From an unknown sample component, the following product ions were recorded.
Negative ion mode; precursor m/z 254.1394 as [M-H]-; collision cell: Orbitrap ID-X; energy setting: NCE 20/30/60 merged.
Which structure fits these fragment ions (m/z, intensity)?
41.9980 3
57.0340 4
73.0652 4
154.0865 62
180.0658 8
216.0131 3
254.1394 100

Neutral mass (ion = [M-H]-): 254.1394 + 1.0073 = 255.1467 Da.
Neutral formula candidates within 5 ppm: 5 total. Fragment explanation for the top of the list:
C11H23F2NOS -0.6 ppm, 23%
C13H21NO4 -1.5 ppm, 97%
C7H22N5O3P +2.5 ppm, 97%
Candidate C13H21NO4 preferred (-1.5 ppm, RDBE 4); candidates such as C7H22N5O3P achieve the same coverage only with more heteroatom kinds.
Peak-by-peak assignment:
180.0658 C9H10NO3-, loss of C4H10O
154.0865 C8H12NO2-, loss of a Boc group, as isobutene + CO2 (C5H8O2)
73.0652 C4H9O-, loss of C9H11NO3
57.0340 C3H5O-, loss of C10H15NO3
41.9980 CNO-, loss of C12H20O3; cyanate
Structural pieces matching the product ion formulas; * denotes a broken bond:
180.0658 *C(=O)N1CCC2(CC1)CC2C(=O)O
154.0865 *N1CCC2(CC1)CC2C(=O)O
73.0652 *OC(C)(C)C
The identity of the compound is CC(C)(C)OC(=O)N1CCC2(CC1)CC2C(=O)O, formula C13H21NO4.
